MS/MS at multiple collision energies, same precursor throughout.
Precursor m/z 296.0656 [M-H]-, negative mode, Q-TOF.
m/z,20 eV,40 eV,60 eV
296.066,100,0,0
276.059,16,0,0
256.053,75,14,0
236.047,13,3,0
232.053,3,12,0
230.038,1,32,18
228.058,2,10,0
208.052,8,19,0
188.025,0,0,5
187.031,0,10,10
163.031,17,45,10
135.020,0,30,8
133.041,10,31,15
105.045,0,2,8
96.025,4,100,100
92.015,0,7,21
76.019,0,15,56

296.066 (C13H9F3N3O2-) is most intense at low collision energy but is overtaken by 96.025 (C5H3FN-) at high collision energy.
FRAGMENTS: 276.059 C13H8F2N3O2-, 256.053 C13H7FN3O2-, 236.047 C13H6N3O2-, 232.053 C11H7FN3O2-, 230.038 C11H5FN3O2-, 228.058 C12H7FN3O-, 208.052 C12H6N3O-, 163.031 C8H4FN2O-
FORMULA: C13H10F3N3O2
SMILES: n1c(NC(=O)c2cncc(F)c2)cccc1OCC(F)F
